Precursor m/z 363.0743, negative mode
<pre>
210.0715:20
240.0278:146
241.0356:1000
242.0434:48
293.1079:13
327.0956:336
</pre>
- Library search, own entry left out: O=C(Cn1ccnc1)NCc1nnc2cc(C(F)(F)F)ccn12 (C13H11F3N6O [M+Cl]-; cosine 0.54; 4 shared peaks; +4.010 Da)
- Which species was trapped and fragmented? [M+Cl]-
- Exact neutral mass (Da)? 328.1046
- Possible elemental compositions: C18H17FN2OS (+1.0 ppm), C11H25N2O3PS2 (+1.5 ppm), C8H15F3N8OS (+2.2 ppm), C15H18F2N2O2S (-2.5 ppm); 33 CHNOPSFCl formulas within 5 ppm
- Top-ranked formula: C18H17FN2OS
- Which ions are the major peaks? 242.0434 C14H9FNS-; 241.0356 C14H8FNS-; 240.0278 C14H7FNS-
- Connectivity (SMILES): [nH]1c(-c2ccc(F)cc2)c(SCCNC(C)=O)c2ccccc12
- MS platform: Orbitrap ID-X, MSn scans merged into one pseudo-MS2
- CE: stepped or merged NCE 15/20/40/60
